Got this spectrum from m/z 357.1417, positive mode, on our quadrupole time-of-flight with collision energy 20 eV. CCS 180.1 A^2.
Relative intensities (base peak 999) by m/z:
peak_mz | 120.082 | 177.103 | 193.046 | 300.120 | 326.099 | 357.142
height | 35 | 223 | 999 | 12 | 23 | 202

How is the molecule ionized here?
[M+H]+
Molecular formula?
C20H18F2N2O2
Can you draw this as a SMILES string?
o1c(CNc2cccc(C(=O)NC)c2C)ccc1-c1c(F)cccc1F
Which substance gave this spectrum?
3-({[5-(2,6-difluorophenyl)furan-2-yl]methyl}amino)-N,2-dimethylbenzamide
